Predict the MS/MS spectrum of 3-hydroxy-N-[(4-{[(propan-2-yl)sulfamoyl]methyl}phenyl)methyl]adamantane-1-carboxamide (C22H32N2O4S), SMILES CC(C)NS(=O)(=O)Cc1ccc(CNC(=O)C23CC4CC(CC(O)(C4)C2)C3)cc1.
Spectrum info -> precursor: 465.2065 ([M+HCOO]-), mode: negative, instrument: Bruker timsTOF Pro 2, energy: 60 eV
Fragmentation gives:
<5%: 64.9694 [HO2S-] | 5-30%: 103.0090 [C3H5NOS-] 296.1658 [C19H22NO2-] 419.2012 [C22H31N2O4S-] | >30%: 105.9963 [C2H4NO2S-] 121.0208 [C3H7NO2S-] 160.1129 [C11H14N-] 194.1183 [C11H16NO2-]
CCS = 204.2
